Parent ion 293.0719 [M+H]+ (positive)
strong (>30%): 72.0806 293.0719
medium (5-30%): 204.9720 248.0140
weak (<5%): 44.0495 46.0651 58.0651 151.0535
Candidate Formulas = C11H17ClN2O3S (-0.7 ppm), C6H18Cl2N6OS (+2.2 ppm), C10H6F2N8O (+4.7 ppm); 31 CHNOPSFCl formulas within 5 ppm
Formula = C11H17ClN2O3S
Fragments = 248.0140 C9H11ClNO3S+, 204.9720 C7H6ClO3S+, 72.0806 C4H10N+, 58.0651 C3H8N+, 44.0495 C2H6N+
Smiles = CCNCCNS(=O)(=O)c1ccc(OC)c(Cl)c1
Instrument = Orbitrap ID-X
Collision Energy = 20% (normalized)
